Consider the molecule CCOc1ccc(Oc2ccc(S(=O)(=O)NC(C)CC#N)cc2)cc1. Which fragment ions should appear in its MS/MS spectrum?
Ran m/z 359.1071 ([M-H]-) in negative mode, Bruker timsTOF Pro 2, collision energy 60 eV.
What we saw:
mz=92.027; I=24; annotation=C6H4O-
mz=108.022; I=100; annotation=C6H4O2-
mz=155.004; I=55; annotation=C6H5NO2S-
mz=165.996; I=8
mz=169.065; I=45
mz=181.020; I=52; annotation=C8H7NO2S-
mz=184.054; I=11; annotation=C12H8O2-
mz=197.061; I=85; annotation=C13H9O2-
CCS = 195.3
